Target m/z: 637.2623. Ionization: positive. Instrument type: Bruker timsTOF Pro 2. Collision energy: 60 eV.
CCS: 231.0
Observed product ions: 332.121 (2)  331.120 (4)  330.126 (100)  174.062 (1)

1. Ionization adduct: [2M+Na]+
2. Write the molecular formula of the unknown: C15H21N3O2S
